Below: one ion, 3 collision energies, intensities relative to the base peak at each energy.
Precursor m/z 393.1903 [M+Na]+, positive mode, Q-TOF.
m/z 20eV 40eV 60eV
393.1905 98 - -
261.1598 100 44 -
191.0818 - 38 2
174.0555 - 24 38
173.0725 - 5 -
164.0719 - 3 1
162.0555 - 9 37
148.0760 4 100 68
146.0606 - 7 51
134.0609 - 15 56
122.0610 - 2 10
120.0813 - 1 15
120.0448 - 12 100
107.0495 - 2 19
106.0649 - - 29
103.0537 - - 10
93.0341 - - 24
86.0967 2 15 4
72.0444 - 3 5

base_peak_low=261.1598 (C15H21N2O2+); base_peak_high=120.0448 (C7H6NO+)
Question: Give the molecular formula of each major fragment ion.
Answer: 261.1598 C15H21N2O2+; 191.0818 C10H11N2O2+; 148.0760 C9H10NO+; 146.0606 C9H8NO+; 134.0609 C8H8NO+; 120.0813 C8H10N+; 120.0448 C7H6NO+; 107.0495 C7H7O+
Question: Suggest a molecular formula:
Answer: C20H26N4O3
Question: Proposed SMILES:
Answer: o1nc(CN2CC(C(=O)NC(CC)CC)Oc3ccccc32)nc1C1CC1
